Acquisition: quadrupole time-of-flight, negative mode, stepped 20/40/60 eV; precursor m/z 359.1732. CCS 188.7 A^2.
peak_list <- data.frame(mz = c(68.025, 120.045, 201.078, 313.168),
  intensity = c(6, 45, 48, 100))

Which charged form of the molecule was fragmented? [M+HCOO]-
Q: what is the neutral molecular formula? C17H22N4O2
Main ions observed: 313.168 C17H21N4O2-; 201.078 C10H9N4O-; 120.045 C7H6NO-; 68.025 C2H2N3-
Loss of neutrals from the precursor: CH2O2 (formic acid from the adduct) to 313.168
Resolved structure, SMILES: c1cccc(C(=O)NCc2cn(C3CCCCCC3O)nn2)c1
